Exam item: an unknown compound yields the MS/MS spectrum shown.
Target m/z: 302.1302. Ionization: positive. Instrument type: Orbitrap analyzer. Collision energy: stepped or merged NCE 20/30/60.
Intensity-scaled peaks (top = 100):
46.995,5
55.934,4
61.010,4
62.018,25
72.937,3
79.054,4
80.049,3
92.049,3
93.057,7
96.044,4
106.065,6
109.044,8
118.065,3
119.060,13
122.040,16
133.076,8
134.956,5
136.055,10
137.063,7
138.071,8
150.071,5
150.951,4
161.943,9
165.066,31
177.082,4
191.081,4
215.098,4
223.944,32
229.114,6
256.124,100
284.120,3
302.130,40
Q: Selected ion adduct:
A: [M+H]+
Q: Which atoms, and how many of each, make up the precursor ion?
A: C16H17FN3O2+
Q: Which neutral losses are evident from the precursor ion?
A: CH2O2 (formic acid (or H2O + CO)) to 256.124
Q: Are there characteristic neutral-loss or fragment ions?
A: 109.044 = fluorobenzyl
Q: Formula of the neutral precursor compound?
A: C16H16FN3O2
Q: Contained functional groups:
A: carboxylic acid, aniline nitrogen, benzene ring, pyridine, piperazine, aryl fluoride
Q: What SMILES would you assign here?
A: O=C(O)c1cccc(N2CCN(c3ccc(F)cc3)CC2)n1
